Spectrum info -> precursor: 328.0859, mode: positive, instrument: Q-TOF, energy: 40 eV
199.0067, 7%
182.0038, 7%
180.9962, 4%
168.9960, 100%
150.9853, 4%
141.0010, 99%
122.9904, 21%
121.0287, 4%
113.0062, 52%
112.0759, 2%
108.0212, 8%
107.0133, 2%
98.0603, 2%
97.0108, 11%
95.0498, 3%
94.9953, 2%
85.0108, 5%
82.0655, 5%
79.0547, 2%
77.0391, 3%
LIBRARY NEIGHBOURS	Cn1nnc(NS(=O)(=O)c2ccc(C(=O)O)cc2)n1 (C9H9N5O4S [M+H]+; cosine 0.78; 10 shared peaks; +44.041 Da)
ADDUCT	[M+H]+
FORMULA	C14H17NO6S
GROUPS	carboxylic acid, methoxy, sulfonamide, benzene ring
SMILES	COc1cc(C(=O)O)ccc1S(=O)(=O)N(C1CC1)C1COC1
